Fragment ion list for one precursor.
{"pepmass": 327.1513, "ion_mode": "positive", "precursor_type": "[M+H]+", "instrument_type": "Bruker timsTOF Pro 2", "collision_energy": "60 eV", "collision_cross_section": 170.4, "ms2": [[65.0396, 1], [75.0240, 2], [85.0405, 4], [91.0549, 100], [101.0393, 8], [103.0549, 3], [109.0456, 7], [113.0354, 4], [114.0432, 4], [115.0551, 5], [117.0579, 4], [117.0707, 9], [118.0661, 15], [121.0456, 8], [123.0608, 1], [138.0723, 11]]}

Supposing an [M+H]+ ion, M works out to 327.1513 - 1.0073 = 326.1440 Da.
Candidates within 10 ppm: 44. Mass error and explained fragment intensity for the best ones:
C16H20F2N2O3 -0.5 ppm, 98%
C19H19FN2O2 +3.0 ppm, 98%
C16H23FN2O2S -7.4 ppm, 98%
C12H16F2N8O +7.7 ppm, 94%
C14H17F3N6 -8.1 ppm, 92%
Fragments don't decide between C19H19FN2O2 and C16H20F2N2O3 here. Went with C19H19FN2O2 (+3.0 ppm, RDBE 11).
The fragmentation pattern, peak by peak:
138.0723 C8H9FN+, loss of C11H11NO2
121.0456 C8H6F+, loss of C11H14N2O2
114.0432 C4H6N2O2+, loss of C15H14F
113.0354 C4H5N2O2+, loss of C15H15F
109.0456 C7H6F+, loss of C12H14N2O2; fluorobenzyl
85.0405 C3H5N2O+, loss of C16H15FO
Cleavage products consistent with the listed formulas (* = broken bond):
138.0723 *NC(*)Cc1cccc(F)c1
121.0456 *C(*)Cc1cccc(F)c1
114.0432 *C1NC(=O)C(*)NC1=O
113.0354 *C1NC(=O)C(*)NC1=O
This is (6R)-3-[(3-fluorophenyl)methyl]-6-(2-phenylethyl)piperazine-2,5-dione (C19H19FN2O2): O=C1NC(Cc2cccc(F)c2)C(=O)NC1CCc1ccccc1
